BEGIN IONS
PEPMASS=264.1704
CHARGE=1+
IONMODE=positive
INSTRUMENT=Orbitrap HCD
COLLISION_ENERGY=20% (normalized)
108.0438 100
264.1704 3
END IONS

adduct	[M+H]+
formula	C14H21N3O2
smiles	CC(=O)N1CCC(CNC(=O)c2ccn(C)c2)CC1
